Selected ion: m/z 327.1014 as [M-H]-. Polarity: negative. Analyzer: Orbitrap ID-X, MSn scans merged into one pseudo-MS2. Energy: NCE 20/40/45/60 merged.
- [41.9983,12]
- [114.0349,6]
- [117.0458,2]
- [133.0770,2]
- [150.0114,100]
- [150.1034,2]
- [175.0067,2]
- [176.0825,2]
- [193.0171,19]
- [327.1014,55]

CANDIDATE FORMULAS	C9H18ClF5N4O (-0.8 ppm), C17H17ClN4O (-1.3 ppm), C14H20N2O5S (-1.9 ppm), C15H21FN2OS2 (+2.3 ppm), C22H16O3 (-3.9 ppm); 34 CHNOPSFCl formulas within 5 ppm
FORMULA	C17H17ClN4O
SMILES	c12ccc(Cl)cc1cc(C(=O)N1CCCCC1c1ncc[nH]1)[nH]2
NAME	5-chloro-2-[2-(1H-imidazol-2-yl)piperidine-1-carbonyl]-1H-indole
